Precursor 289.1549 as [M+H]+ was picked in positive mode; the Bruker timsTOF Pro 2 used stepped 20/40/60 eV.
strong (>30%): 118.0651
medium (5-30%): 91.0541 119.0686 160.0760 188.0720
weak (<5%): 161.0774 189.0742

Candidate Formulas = C16H20N2O3 (+0.8 ppm), C11H20F4N2O2 (+5.3 ppm), C10H22F2N2O5 (-7.1 ppm); 20 CHNOPSFCl formulas within 10 ppm
Formula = C16H20N2O3
Precursor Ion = C16H21N2O3+
Diagnostic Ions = 91.0541 = benzyl/tropylium
Smiles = CC(=O)N1c2ccccc2CC1C(=O)N1CCOC(C)C1
